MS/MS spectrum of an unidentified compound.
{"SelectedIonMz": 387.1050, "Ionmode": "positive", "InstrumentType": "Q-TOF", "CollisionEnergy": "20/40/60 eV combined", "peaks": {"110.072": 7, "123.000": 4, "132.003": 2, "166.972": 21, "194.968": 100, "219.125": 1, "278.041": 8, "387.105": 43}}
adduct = [M+H]+
formula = C19H19ClN4OS
groups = amide, aniline nitrogen, benzene ring, piperidine, thiophene, aryl chloride
smiles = N1(C(=O)c2sc3ccccc3c2Cl)CCC(N(C)c2cccnn2)CC1
name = N-[1-(3-chloro-1-benzothiophene-2-carbonyl)piperidin-4-yl]-N-methylpyridazin-3-amine
